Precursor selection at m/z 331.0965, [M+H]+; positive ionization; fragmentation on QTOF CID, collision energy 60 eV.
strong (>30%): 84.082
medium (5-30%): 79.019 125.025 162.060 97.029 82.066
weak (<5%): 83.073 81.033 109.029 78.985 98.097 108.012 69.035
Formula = C13H18N2O6S
Groups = carboxylic acid, amide, sulfonamide, piperidine, furan
Smiles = C(=O)(O)c1ccc(CNC(=O)C2CCCCN2S(C)(=O)=O)o1
